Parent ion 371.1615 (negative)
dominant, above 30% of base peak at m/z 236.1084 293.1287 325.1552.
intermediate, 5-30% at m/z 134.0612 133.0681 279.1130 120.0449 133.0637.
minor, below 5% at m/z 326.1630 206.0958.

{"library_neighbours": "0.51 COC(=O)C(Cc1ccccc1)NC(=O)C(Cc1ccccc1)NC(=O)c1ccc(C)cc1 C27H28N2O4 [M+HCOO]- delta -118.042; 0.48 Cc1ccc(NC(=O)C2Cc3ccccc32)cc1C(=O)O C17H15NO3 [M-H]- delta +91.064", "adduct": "[M+HCOO]-", "neutral_mass": "326.1630", "formula": "C19H22N2O3", "precursor_ion": "C20H23N2O5-", "smiles": "CNC(=O)c1cccc(C(=O)NC(C)(COC)c2ccccc2)c1", "instrument": "Bruker timsTOF Pro 2", "collision_energy": "40 eV", "ccs": "191.2"}
